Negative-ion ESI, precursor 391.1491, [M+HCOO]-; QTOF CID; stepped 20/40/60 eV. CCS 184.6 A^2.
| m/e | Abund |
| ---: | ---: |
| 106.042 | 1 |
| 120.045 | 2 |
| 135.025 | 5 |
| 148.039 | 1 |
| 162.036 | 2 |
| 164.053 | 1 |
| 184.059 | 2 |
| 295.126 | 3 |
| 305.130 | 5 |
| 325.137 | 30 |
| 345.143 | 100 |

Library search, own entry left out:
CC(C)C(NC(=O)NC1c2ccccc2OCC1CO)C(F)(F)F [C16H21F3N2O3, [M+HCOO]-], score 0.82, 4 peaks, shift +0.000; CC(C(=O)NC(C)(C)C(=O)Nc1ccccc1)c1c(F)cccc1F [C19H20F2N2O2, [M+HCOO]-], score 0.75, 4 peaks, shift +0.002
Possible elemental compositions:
C16H21F3N2O3 (+1.4 ppm), C10H23FN4O8 (+2.6 ppm), C12H28FN2O4PS (+5.1 ppm), C13H22N4O7 (+5.9 ppm), C12H26O11 (+9.8 ppm); 66 CHNOPSFCl formulas within 10 ppm
Formula:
C16H21F3N2O3
NEUTRAL_LOSSES:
CH2O2 (formic acid from the adduct) to 345.143
RDBE:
6
Which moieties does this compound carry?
amide, secondary amine, benzene ring, trifluoromethyl
Inferred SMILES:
CC1OCCC1NCC(=O)NCc1cccc(OCC(F)(F)F)c1
